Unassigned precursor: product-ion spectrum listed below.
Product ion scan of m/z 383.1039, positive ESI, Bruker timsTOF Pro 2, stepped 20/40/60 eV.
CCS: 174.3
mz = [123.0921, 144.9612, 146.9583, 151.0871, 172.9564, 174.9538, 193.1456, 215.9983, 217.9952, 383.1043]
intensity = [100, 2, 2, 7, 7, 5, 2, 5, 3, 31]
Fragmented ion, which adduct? [M+H]+
Chemical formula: C17H20Cl2N4O2
Connectivity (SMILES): Clc1cc(C(=O)NCCNC(=O)Cc2c(C)nn(C)c2C)ccc1Cl
What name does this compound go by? N-{2-[(3,4-dichlorophenyl)formamido]ethyl}-2-(1,3,5-trimethyl-1H-pyrazol-4-yl)acetamide
